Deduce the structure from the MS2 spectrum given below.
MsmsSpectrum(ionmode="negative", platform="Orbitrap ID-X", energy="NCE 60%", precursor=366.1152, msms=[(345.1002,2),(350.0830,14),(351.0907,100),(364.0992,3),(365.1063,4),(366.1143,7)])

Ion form [M-H]-; neutral M computed as 366.1152 + 1.0073 = 367.1225.
Accurate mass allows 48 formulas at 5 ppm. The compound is C22H14FN5 (-2.3 ppm, 18 rings plus double bonds).
Consistent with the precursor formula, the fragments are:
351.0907 C21H10FN5-, loss of a methyl radical (CH3)
350.0830 C21H9FN5-, loss of CH4
Candidate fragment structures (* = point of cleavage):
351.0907 *c1[nH]c2ccc(F)cc2c1-c1nc2c3cccnc3c3ncccc3c2[nH]1
350.0830 *c1[nH]c2ccc(F)cc2c1-c1nc2c3cccnc3c3ncccc3c2[nH]1
The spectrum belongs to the C22H14FN5 compound Cc1[nH]c2ccc(F)cc2c1-c1nc2c3cccnc3c3ncccc3c2[nH]1.
